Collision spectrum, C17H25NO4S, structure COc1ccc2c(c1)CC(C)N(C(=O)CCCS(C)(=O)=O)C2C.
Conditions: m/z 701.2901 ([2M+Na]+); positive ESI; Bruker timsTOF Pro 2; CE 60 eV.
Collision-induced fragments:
{175.1114, 3}; {192.1377, 3}; {260.1650, 46}; {362.1399, 100}
CCS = 251.5
